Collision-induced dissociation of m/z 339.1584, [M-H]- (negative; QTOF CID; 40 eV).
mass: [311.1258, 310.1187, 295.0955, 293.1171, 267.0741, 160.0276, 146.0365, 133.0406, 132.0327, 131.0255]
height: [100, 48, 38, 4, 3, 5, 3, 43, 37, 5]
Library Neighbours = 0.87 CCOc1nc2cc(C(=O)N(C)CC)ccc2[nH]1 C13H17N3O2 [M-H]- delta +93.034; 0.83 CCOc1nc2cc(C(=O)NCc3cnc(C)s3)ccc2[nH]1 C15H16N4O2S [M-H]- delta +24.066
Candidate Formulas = C17H20N6O2 (+2.7 ppm), C16H25ClN4O2 (-2.7 ppm), C9H21F5N6O2 (+3.1 ppm), C15H30Cl2N2O2 (-8.1 ppm), C18H25FO5 (-8.6 ppm); 49 CHNOPSFCl formulas within 10 ppm
Formula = C17H20N6O2
Precursor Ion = C17H19N6O2-
Fragments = 311.1258 C15H15N6O2-, 310.1187 C15H14N6O2-, 295.0955 C14H11N6O2-, 293.1171 C15H13N6O-, 133.0406 C7H5N2O-, 131.0255 C7H3N2O-
Smiles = c1cc(CNC(=O)c2ccc3[nH]c(OCC)nc3c2)nc(N(C)C)n1
Name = N-{[2-(dimethylamino)pyrimidin-4-yl]methyl}-2-ethoxy-1H-1,3-benzodiazole-5-carboxamide
